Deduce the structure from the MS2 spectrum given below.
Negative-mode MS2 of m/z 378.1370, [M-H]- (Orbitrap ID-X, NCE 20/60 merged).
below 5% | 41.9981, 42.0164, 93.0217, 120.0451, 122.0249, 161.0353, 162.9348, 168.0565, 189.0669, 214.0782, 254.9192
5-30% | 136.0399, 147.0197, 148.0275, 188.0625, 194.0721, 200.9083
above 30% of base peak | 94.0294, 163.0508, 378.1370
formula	C20H18FN5O2
smiles	O=C(c1cncc(O)c1)N1CCN(c2ncnc(-c3ccccc3)c2F)CC1
